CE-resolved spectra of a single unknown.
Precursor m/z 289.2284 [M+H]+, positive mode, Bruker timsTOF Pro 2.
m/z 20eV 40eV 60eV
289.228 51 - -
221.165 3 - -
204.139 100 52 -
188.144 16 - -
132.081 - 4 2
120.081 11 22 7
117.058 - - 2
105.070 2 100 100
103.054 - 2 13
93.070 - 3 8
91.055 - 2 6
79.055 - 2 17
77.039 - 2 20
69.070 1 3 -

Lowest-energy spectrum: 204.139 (C13H18NO+) on top. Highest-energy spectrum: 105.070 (C8H9+) on top.
FRAGMENTS	204.139 C13H18NO+, 188.144 C13H18N+, 120.081 C8H10N+, 105.070 C8H9+, 103.054 C8H7+, 79.055 C6H7+, 77.039 C6H5+
FORMULA	C18H28N2O
SMILES	CC(NCc1ccccc1CN1CCC(O)CC1)C1CC1
